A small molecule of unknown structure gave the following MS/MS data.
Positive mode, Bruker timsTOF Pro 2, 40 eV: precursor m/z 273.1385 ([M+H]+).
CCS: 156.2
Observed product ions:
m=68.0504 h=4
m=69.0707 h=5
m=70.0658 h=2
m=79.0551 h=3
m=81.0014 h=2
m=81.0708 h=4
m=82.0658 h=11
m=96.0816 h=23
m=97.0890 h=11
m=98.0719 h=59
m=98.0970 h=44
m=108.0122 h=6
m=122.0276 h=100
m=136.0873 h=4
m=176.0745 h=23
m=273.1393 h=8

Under [M+H]+, neutral M equals 273.1385 - 1.0073 = 272.1312 Da.
Accurate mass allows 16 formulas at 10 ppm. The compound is C11H20N4O2S (+1.9 ppm, 4 rings plus double bonds).
Fragment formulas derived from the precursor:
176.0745 C7H14NO2S+, loss of C4H7N3
122.0276 C3H8NO2S+, loss of C8H13N3
108.0122 C2H6NO2S+, loss of C9H15N3
98.0970 C6H12N+, loss of C5H9N3O2S
98.0719 C4H8N3+, loss of C7H13NO2S
97.0890 C6H11N+, loss of C5H10N3O2S
96.0816 C6H10N+, loss of C5H11N3O2S
82.0658 C5H8N+, loss of C6H13N3O2S
69.0707 C5H9+, loss of C6H12N4O2S
Substructure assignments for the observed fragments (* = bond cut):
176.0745 *CC1CCCN(S(C)(=O)=O)C1
98.0970 *CC1CCCN(*)C1
98.0719 *n1nc(C)nc1C
97.0890 *CC1CCCN(*)C1
All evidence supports C11H20N4O2S with the connectivity S(C)(=O)(=O)N1CCCC(Cn2nc(C)nc2C)C1.
